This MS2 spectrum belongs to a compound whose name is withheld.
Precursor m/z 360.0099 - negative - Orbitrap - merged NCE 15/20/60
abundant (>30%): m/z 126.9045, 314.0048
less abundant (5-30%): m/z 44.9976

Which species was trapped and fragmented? [M+HCOO]-. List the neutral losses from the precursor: CH2O2 (formic acid from the adduct) to 314.0048. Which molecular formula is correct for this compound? C12H14INO. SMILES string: O=C(Nc1ccc(I)cc1)C1CCCC1.
